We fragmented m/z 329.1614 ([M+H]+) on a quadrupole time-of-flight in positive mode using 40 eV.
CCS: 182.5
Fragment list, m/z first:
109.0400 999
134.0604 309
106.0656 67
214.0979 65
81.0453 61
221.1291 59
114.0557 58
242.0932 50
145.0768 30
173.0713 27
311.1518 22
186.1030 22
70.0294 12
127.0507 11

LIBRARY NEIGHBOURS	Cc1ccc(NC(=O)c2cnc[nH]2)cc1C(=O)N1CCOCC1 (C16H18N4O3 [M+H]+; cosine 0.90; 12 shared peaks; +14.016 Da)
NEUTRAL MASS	328.1535
CANDIDATE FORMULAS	C14H29FO3S2 (-0.3 ppm), C9H22ClFN8O2 (+0.9 ppm), C17H20N4O3 (+1.8 ppm), C11H21N8O2P (+4.9 ppm); 45 CHNOPSFCl formulas within 10 ppm
FORMULA	C17H20N4O3
SMILES	Cc1nc(C(=O)Nc2ccc(C)c(C(=O)N3CCOCC3)c2)c[nH]1
